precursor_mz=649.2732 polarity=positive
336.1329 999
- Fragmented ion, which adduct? [2M+Na]+
- Which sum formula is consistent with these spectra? C17H19N3O3
- Precursor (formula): C34H38N6NaO6+
- Instrument: Bruker timsTOF Pro 2
- CE: 20/40/60 eV combined
- CCS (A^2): 244.0
